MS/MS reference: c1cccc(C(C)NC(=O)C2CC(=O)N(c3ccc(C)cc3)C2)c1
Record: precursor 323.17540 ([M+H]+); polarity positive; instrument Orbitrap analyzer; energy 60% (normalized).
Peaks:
TALL (over 30%): m/z 105.06945 [C8H9+] / 120.08034 [C8H10N+]
MEDIUM (5 to 30%): m/z 79.05379 [C6H7+] / 103.05385 [C8H7+]
SHORT (up to 5%): m/z 91.05384 [C7H7+] / 95.04873 [C6H7O+]
